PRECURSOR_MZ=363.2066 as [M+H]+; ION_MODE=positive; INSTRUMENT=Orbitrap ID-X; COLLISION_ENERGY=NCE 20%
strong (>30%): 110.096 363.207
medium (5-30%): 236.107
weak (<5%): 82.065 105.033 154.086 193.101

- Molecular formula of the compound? C23H26N2O2
- Identify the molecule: Solifenacin
- Connectivity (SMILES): O=C(OC1CN2CCC1CC2)N1CCc2ccccc2C1c1ccccc1
